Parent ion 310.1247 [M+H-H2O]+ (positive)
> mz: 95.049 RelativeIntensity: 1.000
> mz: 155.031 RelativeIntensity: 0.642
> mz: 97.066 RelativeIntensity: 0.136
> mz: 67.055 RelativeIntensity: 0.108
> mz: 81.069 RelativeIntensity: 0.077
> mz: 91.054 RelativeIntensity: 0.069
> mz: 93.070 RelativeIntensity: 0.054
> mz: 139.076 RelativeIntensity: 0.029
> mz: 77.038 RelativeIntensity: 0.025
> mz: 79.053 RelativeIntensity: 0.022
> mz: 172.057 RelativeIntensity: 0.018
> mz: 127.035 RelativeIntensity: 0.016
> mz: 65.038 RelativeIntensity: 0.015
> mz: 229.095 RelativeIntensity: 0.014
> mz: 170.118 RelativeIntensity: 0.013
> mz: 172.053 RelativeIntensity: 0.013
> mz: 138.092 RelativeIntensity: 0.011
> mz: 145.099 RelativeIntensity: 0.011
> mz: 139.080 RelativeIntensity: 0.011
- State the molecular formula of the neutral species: C16H19F2NO4
- Annotated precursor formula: C16H18F2NO3+
- Does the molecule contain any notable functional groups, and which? carboxylic acid, amide, benzene ring, aryl fluoride
- Structure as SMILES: Cc1cc(F)c(C(=O)NCC(C(=O)O)C2CCOCC2)c(F)c1
- Instrument: Bruker timsTOF Pro 2
- Collision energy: 40 eV
- CCS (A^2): 167.7
